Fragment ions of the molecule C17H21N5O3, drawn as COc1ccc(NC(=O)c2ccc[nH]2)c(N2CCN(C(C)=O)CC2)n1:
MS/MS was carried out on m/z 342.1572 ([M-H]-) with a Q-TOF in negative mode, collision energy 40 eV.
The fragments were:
{"x": [127.087, 133.027, 134.035, 138.067, 148.051, 149.060, 160.052, 162.067, 177.079, 184.051, 192.104, 199.040, 214.061, 219.089, 233.098, 234.112],
 "rel_int": [23, 76, 468, 38, 449, 38, 152, 215, 194, 65, 48, 999, 181, 815, 32, 423],
 "assignment": ["C6H11N2O-", "", "C6H4N3O-", "C6H8N3O-", "C7H6N3O-", "", "C8H6N3O-", "C8H8N3O-", "", "C10H6N3O-", "", "", "C11H8N3O2-", "C10H11N4O2-", "", ""]}
Ion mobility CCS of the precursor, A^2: 193.7
